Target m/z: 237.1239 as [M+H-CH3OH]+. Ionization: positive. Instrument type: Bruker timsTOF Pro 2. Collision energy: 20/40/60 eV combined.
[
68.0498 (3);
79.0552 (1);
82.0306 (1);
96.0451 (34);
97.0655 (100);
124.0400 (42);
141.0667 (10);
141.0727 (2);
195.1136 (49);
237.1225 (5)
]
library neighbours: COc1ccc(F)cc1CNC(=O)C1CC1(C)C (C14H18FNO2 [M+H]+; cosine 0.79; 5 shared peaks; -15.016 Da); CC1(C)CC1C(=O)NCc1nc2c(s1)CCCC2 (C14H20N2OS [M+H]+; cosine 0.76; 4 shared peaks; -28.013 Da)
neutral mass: 268.1423
candidate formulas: C13H20N2O4 (+2.0 ppm), C7H21N6O3P (+5.8 ppm), C14H21FN2S (+7.0 ppm), C13H23ClF2O (+8.5 ppm), C13H21ClN4 (-9.8 ppm); 17 CHNOPSFCl formulas within 10 ppm
formula: C13H20N2O4
fragments: 195.1136 C10H15N2O2+; 141.0667 C6H9N2O2+; 124.0400 C6H6NO2+; 97.0655 C6H9O+; 96.0451 C5H6NO+
smiles: CCC(C)(CC(=O)OC)NC(=O)c1oc(C)nc1C
